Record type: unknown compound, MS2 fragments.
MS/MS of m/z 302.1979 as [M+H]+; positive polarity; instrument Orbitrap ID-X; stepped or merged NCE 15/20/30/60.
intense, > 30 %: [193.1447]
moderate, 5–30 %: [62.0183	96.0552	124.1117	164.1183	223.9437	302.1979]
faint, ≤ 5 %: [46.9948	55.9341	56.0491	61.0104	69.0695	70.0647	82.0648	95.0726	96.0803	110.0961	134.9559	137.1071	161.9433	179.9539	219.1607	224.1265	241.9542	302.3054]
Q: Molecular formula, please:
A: C16H23N5O
Q: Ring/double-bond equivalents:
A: 8
Q: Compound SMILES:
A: Cc1cc(OCC2CCN(CCn3nccn3)CC2)ccn1
